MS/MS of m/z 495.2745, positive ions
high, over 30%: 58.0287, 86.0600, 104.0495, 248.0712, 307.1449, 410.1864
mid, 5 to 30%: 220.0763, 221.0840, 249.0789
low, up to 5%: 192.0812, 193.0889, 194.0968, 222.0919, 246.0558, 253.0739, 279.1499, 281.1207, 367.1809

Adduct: [M+H]+
Candidate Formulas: C21H40F2N6OS2 (-0.2 ppm), C31H34N4O2 (-1.9 ppm), C22H36FN8O2P (-2.2 ppm), C29H33F3N4 (+3.0 ppm); 85 CHNOPSFCl formulas within 5 ppm
Formula: C31H34N4O2
Rdbe: 17
Smiles: CCN(C)C(=O)c1ccc2c(C(=Nc3ccc(CN4CCCCC4)cc3)c3ccccc3)c(O)[nH]c2c1
Instrument: Orbitrap ID-X
Collision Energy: stepped or merged NCE 15/20/60
